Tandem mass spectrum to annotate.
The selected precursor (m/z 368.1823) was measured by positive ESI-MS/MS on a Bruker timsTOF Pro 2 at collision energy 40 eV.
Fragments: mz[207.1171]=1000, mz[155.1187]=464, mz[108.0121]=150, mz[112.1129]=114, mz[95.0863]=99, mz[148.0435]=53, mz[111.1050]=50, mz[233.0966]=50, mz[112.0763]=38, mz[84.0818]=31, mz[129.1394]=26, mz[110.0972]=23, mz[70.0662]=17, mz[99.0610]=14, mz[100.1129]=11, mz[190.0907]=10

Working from [M+H]+: M = 368.1823 - 1.0073 = 367.1750 Da.
Of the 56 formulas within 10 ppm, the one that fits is C15H27F2N3O3S (+2.5 ppm, RDBE 3).
Key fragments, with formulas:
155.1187 C8H15N2O+, loss of C7H13F2NO2S
148.0435 C5H10NO2S+, loss of C10H18F2N2O
112.1129 C7H14N+, loss of C8H14F2N2O3S
108.0121 C2H6NO2S+, loss of C13H22F2N2O
95.0863 C7H11+, loss of C8H17F2N3O3S
Portions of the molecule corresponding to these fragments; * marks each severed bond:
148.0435 *CC(*)CCNS(C)(=O)=O
112.1129 *CCC1CCCCN1*
108.0121 *CNS(C)(=O)=O
Everything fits CS(=O)(=O)NCCC1CCCCN1C(=O)NC1CCC(F)(F)CC1, a C15H27F2N3O3S molecule.
